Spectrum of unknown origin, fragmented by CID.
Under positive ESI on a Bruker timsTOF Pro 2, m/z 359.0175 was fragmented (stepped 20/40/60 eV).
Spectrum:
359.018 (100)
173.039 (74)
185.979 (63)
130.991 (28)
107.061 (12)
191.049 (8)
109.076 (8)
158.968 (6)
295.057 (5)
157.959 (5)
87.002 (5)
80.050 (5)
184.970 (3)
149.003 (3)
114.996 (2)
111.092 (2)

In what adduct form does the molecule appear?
[M+H]+
Monoisotopic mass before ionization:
358.0099
Precursor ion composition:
C12H16BrN4O2S+
The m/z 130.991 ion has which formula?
C3H3N2O2S+
Chemical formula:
C12H15BrN4O2S
Detected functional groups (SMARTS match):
sulfonamide; pyridine; imidazole; aryl bromide
Which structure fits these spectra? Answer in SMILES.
Cc1cc(Br)cnc1NS(=O)(=O)c1cn(C(C)C)cn1
What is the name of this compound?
N-(5-bromo-3-methylpyridin-2-yl)-1-(propan-2-yl)-1H-imidazole-4-sulfonamide
